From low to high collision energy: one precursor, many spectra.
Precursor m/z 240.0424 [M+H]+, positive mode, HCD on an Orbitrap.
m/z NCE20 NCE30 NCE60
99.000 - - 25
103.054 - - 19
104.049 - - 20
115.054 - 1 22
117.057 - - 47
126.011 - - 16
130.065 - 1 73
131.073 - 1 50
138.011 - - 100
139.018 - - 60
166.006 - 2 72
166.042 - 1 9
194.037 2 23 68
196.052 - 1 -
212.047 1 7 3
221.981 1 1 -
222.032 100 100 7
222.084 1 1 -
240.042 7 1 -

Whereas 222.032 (C11H9ClNO2+) is the most intense fragment under gentle conditions, 138.011 (C7H5ClN+) prevails under harsh ones.
fragments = 222.032 C11H9ClNO2+, 194.037 C10H9ClNO+, 166.006 C8H5ClNO+, 139.018 C10H3O+, 138.011 C7H5ClN+, 131.073 C9H9N+, 130.065 C9H8N+, 126.011 C6H5ClN+
formula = C11H10ClNO3
smiles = O=C(O)c1cc(N2CCCC2=O)ccc1Cl
name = 2-CHLORO-5-(2-OXOPYRROLIDIN-1-YL)BENZOIC ACID
